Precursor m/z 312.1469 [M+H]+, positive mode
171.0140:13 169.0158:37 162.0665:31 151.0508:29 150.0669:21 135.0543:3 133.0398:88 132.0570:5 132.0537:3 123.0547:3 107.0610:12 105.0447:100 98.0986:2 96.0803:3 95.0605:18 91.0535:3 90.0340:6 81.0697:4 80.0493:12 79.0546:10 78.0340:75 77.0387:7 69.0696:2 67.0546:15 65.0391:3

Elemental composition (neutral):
C15H22ClN3O2
Which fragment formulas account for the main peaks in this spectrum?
169.0158 C7H6ClN2O+, 162.0665 C8H8N3O+, 133.0398 C7H5N2O+, 105.0447 C6H5N2+, 78.0340 C5H4N+
Notes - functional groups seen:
alcohol; urea; pyridine; aryl chloride
Tentative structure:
Cc1c(Cl)cncc1NC(=O)N1CCCC(CCO)CC1
MS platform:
Bruker timsTOF Pro 2
Energy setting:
60 eV
CCS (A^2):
177.2
